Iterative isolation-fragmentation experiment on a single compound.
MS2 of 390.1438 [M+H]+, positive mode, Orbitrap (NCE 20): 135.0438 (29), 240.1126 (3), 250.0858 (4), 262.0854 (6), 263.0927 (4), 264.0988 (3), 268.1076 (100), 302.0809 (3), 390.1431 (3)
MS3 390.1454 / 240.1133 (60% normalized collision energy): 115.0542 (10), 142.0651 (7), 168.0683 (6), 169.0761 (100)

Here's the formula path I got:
C22H20N3O4+, minus C8H6O3 gives C14H14N3O+
1. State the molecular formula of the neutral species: C22H19N3O4
2. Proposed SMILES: CN1CC(=O)N2C(Cc3c([nH]c4ccccc34)C2c2ccc3c(c2)OCO3)C1=O
3. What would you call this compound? Tadalafil
